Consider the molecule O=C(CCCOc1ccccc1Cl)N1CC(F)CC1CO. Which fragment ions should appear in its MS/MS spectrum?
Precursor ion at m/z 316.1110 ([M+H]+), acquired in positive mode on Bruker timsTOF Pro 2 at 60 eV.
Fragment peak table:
mass_to_charge <- c(188.109, 141.011, 129.011, 124.076, 120.083, 116.062, 113.016, 111.000, 102.072, 100.077, 99.000, 98.061, 91.055, 83.050, 82.066, 82.029, 80.050, 77.040)
h <- c(8.3, 16.9, 3.8, 13.2, 29.7, 3.3, 5.9, 16.6, 100.0, 4.3, 5.2, 11.8, 5.5, 6.0, 62.6, 35.6, 13.0, 9.5)
assignment <- c("C9H15FNO2+", NA, NA, NA, "C5H11FNO+", "C9H8+", NA, NA, "C5H9FN+", "C5H10NO+", NA, "C5H8NO+", "C4H8FO+", "C5H7O+", "C5H8N+", "C4H4NO+", NA, NA)
